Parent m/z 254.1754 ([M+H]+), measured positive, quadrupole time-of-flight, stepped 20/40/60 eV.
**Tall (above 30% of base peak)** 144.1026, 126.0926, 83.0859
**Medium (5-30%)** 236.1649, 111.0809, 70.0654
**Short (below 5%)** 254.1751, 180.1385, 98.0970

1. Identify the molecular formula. C14H23NO3
2. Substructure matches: carboxylic acid; amide
3. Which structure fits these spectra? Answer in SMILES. CC(CN(C(=O)C1CCCCC1)C1CC1)C(=O)O
